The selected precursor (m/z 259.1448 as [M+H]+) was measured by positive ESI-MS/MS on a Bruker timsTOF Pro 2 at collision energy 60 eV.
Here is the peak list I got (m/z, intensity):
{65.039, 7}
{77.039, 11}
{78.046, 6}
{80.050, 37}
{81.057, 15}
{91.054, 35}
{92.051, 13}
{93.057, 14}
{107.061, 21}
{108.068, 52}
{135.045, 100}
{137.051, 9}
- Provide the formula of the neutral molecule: C15H18N2O2
- 2D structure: COc1cccc(CNc2cccnc2C)c1OC
